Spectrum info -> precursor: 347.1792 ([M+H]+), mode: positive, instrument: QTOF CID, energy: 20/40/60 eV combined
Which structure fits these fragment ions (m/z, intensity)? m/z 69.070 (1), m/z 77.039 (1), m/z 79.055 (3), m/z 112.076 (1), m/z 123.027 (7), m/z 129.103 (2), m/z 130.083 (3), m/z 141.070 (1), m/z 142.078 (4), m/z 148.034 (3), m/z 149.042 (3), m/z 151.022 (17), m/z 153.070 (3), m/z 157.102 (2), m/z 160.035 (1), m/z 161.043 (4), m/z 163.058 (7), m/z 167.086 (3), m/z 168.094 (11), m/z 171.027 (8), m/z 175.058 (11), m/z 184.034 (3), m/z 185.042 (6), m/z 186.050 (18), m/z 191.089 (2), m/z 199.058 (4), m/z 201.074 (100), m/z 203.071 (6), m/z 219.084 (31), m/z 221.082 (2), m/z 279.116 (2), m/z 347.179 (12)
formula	C19H26N2O2S
smiles	Cc1ccc(SC2CCCC2)c(C(=O)NC2CCC(=O)N(C)C2)c1
